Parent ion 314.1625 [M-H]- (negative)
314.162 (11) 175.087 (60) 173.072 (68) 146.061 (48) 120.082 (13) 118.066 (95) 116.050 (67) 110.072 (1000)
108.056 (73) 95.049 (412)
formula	C16H21N5O2
precursor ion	C16H20N5O2-
groups	amide; aniline nitrogen; benzene ring; pyrazole
smiles	CNC(=O)c1cccc(NCC(=O)Nc2cc(C)nn2C)c1C
name	3-({[(1,3-dimethyl-1H-pyrazol-5-yl)carbamoyl]methyl}amino)-N,2-dimethylbenzamide
instrument	Bruker timsTOF Pro 2
collision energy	40 eV
ccs	186.9
